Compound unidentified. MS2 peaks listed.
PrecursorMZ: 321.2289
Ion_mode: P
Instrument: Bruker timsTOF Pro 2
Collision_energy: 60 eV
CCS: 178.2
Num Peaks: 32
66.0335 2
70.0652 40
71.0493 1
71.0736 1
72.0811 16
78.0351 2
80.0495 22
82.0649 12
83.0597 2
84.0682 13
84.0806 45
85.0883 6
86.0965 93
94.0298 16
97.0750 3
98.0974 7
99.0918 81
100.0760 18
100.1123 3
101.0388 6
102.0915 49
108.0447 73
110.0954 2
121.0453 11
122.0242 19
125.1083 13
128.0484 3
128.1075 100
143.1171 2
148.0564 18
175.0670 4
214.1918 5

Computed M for [M+H]+: 321.2289 - 1.0073 = 320.2216
Only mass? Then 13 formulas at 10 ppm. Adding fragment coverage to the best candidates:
C10H28N10S -0.9 ppm, 80%
C17H28N4O2 +1.2 ppm, 95%
C12H29ClN8 +3.9 ppm, 90%
C14H32N4O2S -9.3 ppm, 80%
C13H24N10 +9.6 ppm, 90%
m/z 94.0298 cannot arise from C13H24N10, but from C17H28N4O2 it is readily C5H4NO+.
Since C17H28N4O2 explains more fragment intensity than any rival, it was chosen (+1.2 ppm, RDBE 6).
Interpreting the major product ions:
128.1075 C7H14NO+, loss of C10H15N3O
108.0447 C6H6NO+, loss of C11H23N3O
102.0915 C5H12NO+, loss of C12H17N3O
99.0918 C5H11N2+, loss of C12H18N2O2
86.0965 C5H12N+, loss of C12H17N3O2
Substructures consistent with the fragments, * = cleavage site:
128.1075 *CC1CN(CC)CCO1
108.0447 *C(=O)c1[nH]ccc1C
102.0915 *CN(CC)CCO*
99.0918 *CN1CCN(*)CC1
Candidate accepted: CCN1CCOC(CN2CCN(C(=O)c3[nH]ccc3C)CC2)C1, C17H28N4O2.
